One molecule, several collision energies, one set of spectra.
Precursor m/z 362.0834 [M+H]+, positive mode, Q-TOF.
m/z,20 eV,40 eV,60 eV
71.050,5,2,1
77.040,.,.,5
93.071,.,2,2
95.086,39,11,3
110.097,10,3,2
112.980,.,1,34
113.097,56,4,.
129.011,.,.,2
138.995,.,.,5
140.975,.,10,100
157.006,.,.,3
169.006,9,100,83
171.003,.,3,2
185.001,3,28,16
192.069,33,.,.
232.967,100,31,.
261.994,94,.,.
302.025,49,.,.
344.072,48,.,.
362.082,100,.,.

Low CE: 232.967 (C8H6ClO4S+) most intense. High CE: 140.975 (C6H2ClO2+) most intense.
1. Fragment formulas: 344.072 C15H19ClNO4S+, 302.025 C12H13ClNO4S+, 261.994 C9H9ClNO4S+, 232.967 C8H6ClO4S+, 192.069 C7H14NO3S+, 169.006 C8H6ClO2+, 140.975 C6H2ClO2+, 113.097 C7H13O+
2. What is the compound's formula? C15H20ClNO5S
3. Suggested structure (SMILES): O=S(=O)(NCCC1CCCCO1)c1cc2c(cc1Cl)OCCO2
